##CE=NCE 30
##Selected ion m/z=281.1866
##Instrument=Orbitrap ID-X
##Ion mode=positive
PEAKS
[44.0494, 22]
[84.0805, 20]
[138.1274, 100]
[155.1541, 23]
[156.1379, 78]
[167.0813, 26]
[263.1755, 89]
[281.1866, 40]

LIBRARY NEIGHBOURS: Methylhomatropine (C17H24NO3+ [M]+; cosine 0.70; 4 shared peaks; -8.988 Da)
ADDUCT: [M+H]+
FORMULA: C15H24N2O3
FRAGMENTS: 263.1755 C15H23N2O2+, 167.0813 C8H11N2O2+, 156.1379 C9H18NO+, 138.1274 C9H16N+, 84.0805 C5H10N+, 44.0494 C2H6N+
NEUTRAL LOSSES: H2O (water) to 263.1755
GROUPS: alcohol, tertiary amine, piperidine
SMILES: CC(C)(O)C1CCN(Cc2noc3c2COCC3)CC1
